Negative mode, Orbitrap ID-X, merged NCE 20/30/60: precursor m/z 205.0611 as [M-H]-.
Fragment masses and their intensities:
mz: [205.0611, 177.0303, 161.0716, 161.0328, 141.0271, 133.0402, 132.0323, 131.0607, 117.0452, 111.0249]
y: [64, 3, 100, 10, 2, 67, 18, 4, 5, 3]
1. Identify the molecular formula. C10H10N2O3
2. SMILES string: CCn1c(=O)[nH]c2ccc(C(=O)O)cc21
